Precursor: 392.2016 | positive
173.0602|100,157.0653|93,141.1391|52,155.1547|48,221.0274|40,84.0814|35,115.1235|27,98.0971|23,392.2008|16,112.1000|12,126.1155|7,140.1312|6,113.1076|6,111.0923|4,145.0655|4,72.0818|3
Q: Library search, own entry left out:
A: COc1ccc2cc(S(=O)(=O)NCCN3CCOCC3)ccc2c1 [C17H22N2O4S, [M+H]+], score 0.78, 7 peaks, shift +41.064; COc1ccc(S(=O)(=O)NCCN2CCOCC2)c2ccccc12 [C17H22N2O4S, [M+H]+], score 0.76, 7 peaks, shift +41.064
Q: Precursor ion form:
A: [M+H]+
Q: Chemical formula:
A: C20H29N3O3S
Q: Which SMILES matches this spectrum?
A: O=S(=O)(NCC(C)N1CCN(CC)CC1)c1ccc(OC)c2ccccc12
Q: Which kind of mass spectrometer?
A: Bruker timsTOF Pro 2
Q: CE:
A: 40 eV
Q: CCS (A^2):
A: 193.3
